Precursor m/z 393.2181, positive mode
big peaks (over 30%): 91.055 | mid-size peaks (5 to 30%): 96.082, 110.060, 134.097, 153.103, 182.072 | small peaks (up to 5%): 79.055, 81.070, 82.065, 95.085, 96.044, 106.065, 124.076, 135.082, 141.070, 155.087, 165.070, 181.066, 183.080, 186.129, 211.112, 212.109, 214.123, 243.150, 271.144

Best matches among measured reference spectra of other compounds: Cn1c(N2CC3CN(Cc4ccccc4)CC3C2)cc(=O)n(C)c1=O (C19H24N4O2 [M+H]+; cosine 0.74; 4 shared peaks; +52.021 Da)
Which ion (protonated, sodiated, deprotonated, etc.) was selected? [M+H]+
Proposed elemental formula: C24H28N2O3
Major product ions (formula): 182.072 C13H10O+; 134.097 C9H12N+; 110.060 C6H8NO+; 96.082 C6H10N+; 91.055 C7H7+
To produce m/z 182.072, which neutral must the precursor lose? C11H19N2O2
functional_groups: amide, lactam, benzene ring, piperidine
Proposed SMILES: CCc1ccccc1OC(C(=O)N1CCCC2(CNC(=O)C2)C1)c1ccccc1
MS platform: Bruker timsTOF Pro 2
Which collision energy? 60 eV
CCS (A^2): 196.5
